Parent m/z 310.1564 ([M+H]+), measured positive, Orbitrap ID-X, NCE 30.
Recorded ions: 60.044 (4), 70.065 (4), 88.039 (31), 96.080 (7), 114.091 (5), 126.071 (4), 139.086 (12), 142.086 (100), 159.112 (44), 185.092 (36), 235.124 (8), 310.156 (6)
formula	C15H20FN3O3
smiles	Cc1cc(F)cc(NC(=O)NC2CCN(CC(=O)O)CC2)c1
